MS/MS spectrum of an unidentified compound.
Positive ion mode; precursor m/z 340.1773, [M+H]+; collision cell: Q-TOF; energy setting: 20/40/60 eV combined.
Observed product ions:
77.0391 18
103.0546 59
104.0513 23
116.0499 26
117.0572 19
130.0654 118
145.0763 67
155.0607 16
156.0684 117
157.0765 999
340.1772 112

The [M+H]+ assignment implies a neutral mass of 340.1773 - 1.0073 = 339.1700 Da.
Taking C18H21N5O2 from the 34 candidates at 10 ppm (+1.5 ppm error, RDBE 11).
Top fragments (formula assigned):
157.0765 C10H9N2+, loss of C8H13N3O2
156.0684 C10H8N2+, loss of C8H14N3O2
145.0763 C9H9N2+, loss of C9H13N3O2
Annotated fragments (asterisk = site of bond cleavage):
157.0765 *Cc1nccn1-c1ccccc1
156.0684 *Cc1nccn1-c1ccccc1
145.0763 *c1nccn1-c1ccccc1
What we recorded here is (3S,4S)-4-[(1-methyl-1H-pyrazol-4-yl)oxy]-N-[(1-phenyl-1H-imidazol-2-yl)methyl]oxolan-3-amine, with formula C18H21N5O2 and SMILES Cn1cc(OC2COCC2NCc2nccn2-c2ccccc2)cn1.
